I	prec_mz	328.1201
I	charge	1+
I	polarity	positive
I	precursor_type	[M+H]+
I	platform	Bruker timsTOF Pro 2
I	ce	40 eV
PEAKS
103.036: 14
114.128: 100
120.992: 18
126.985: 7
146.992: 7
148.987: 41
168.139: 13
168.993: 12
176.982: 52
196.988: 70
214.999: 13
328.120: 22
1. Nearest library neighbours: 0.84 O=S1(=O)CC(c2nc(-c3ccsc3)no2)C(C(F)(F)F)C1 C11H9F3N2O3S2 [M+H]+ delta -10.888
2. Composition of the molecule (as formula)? C13H20F3NO3S
3. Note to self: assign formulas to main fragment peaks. 214.999 C6H6F3O3S+; 196.988 C6H4F3O2S+; 168.993 C5H4F3OS+; 168.139 C10H18NO+; 148.987 C5H3F2OS+; 114.128 C7H16N+; 103.036 C5H5F2+
4. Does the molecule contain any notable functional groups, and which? amide, sulfone, trifluoromethyl
5. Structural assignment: CC1CCCN(C(=O)C2CS(=O)(=O)CC2C(F)(F)F)CC1
